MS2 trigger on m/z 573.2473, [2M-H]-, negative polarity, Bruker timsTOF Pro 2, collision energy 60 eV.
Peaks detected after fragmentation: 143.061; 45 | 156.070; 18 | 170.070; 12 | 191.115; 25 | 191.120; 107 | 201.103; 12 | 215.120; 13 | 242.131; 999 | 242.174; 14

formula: C15H17N3O3
smiles: c1c(CNC(=O)C(C)C)cccc1-n1ccc(C(=O)O)n1
